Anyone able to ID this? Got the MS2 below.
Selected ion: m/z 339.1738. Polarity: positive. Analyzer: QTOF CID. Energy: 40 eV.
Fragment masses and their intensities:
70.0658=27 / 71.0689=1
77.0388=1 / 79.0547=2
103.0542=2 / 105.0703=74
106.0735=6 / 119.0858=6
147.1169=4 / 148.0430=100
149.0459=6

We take [M+H]+, so the intact neutral weighs 339.1738 - 1.0073 = 338.1665 Da.
Accurate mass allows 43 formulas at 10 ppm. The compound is C17H26N2O3S (+0.3 ppm, 6 rings plus double bonds).
The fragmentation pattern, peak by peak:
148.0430 C5H10NO2S+, loss of C12H17NO
147.1169 C11H15+, loss of C6H12N2O3S
119.0858 C9H11+, loss of C8H16N2O3S
70.0658 C4H8N+, loss of C13H19NO3S; pyrrolinium (proline/pyrrolidine immonium)
These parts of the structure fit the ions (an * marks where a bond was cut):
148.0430 *C1CCCN1S(C)(=O)=O
147.1169 *CC(C)(C)c1ccc(C)cc1
Formula C17H26N2O3S - structure C(C)(C)(CNC(=O)C1CCCN1S(C)(=O)=O)c1ccc(C)cc1.
No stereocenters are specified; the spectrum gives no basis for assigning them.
